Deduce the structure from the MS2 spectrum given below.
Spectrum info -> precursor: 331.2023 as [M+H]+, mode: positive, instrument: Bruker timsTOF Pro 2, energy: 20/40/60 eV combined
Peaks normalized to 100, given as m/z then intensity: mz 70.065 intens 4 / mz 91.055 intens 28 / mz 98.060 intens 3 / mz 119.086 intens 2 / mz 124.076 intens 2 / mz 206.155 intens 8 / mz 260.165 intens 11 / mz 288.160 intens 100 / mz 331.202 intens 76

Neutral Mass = 330.1943
Precursor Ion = C19H27N2O3+
Fragments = 288.160 C17H22NO3+; 260.165 C16H22NO2+; 206.155 C13H20NO+; 98.060 C5H8NO+; 91.055 C7H7+; 70.065 C4H8N+
Diagnostic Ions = 91.055 = benzyl/tropylium; 70.065 = pyrrolinium (proline/pyrrolidine immonium)
Formula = C19H26N2O3
Rdbe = 8
Groups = amide; lactam; benzene ring; pyrrolidine
Name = 1-methyl-4-[3-(3-phenylpropoxy)pyrrolidine-1-carbonyl]pyrrolidin-2-one
Smiles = CN1CC(C(=O)N2CCC(OCCCc3ccccc3)C2)CC1=O
